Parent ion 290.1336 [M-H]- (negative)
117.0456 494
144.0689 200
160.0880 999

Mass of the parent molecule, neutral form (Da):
291.1405
Formula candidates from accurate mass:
C15H21N3OS (+1.2 ppm), C10H16F3N7 (-3.6 ppm), C12H19F6N (-4.4 ppm), C11H21N3O6 (-7.4 ppm), C9H21ClF3N5 (-9.9 ppm); 21 CHNOPSFCl formulas within 10 ppm
Formula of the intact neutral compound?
C15H21N3OS
Annotated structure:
CC(NC(=O)CSC(C)(C)C)c1nc2ccccc2[nH]1
Which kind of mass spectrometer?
Bruker timsTOF Pro 2
Collision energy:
40 eV
CCS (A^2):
181.8
